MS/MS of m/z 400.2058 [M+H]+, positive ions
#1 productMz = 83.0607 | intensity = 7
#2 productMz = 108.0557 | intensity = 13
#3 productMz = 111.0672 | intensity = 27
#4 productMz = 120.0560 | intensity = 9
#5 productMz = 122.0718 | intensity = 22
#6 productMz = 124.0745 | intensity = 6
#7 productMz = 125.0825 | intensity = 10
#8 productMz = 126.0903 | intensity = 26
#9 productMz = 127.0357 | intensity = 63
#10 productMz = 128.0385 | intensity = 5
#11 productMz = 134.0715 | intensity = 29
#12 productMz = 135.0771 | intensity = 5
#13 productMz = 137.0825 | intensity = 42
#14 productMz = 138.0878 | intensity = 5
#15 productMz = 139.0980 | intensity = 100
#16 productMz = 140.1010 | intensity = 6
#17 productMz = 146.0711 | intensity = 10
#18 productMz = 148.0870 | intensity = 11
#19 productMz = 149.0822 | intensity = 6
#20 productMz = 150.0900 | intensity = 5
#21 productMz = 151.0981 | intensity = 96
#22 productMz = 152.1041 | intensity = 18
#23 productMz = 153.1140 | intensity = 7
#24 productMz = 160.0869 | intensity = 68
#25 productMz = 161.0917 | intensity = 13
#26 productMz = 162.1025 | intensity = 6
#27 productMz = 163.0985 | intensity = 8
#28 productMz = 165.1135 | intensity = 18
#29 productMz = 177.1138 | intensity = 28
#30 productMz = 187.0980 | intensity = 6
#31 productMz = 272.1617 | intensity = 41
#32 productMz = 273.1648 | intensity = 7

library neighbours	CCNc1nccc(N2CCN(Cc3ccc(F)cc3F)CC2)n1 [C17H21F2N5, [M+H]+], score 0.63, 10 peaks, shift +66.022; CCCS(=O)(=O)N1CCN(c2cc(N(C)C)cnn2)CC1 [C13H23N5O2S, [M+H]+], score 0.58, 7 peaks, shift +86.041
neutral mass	399.1983
candidate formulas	C20H23F2N7 (+0.6 ppm), C14H25N9O5 (+1.6 ppm), C17H35FNO4PS (-5.8 ppm); 76 CHNOPSFCl formulas within 10 ppm
formula	C20H23F2N7
fragments	160.0869 C9H10N3+; 151.0981 C7H11N4+; 139.0980 C6H11N4+
smiles	CN(Cc1ccc(F)c(F)c1)c1nnc(C2CCN(c3ncccn3)CC2)n1C
instrument	Bruker timsTOF Pro 2
collision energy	60 eV
ccs	189.4
